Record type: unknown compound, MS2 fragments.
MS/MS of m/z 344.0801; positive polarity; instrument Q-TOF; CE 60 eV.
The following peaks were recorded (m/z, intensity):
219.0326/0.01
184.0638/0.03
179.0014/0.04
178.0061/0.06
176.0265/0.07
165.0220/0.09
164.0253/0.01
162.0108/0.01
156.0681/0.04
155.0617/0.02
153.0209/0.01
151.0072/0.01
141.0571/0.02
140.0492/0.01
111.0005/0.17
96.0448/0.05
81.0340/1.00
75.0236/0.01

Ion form [M+H]+; neutral M computed as 344.0801 - 1.0073 = 343.0728.
Entry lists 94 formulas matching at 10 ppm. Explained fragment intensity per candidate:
C12H11F2N5O5 0.0 ppm, 100%
C17H14ClN3O3 +1.3 ppm, 100%
C16H14N3O4P +1.8 ppm, 100%
C15H13N5O3S -3.2 ppm, 100%
Fragment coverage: C17H14ClN3O3 equals C12H11F2N5O5. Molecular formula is C17H14ClN3O3 (+1.3 ppm, RDBE 12).
Fragment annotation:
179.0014 C8H4ClN2O+, loss of C9H11NO2
178.0061 C9H5ClNO+, loss of C8H10N2O2
165.0220 C8H6ClN2+, loss of C9H9NO3
156.0681 C10H8N2+, loss of C7H7ClNO3
111.0005 C6H4Cl+, loss of C11H11N3O3
96.0448 C5H6NO+, loss of C12H9ClN2O2
81.0340 C5H5O+, loss of C12H10ClN3O2
Which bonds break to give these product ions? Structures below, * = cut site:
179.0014 *c1nc(-c2cccc(Cl)c2)no1
111.0005 *c1cccc(Cl)c1
81.0340 *Cc1ccco1
Hence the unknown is c1(-c2cccc(Cl)c2)noc(C2CC(=O)N(Cc3ccco3)C2)n1, corresponding to C17H14ClN3O3.
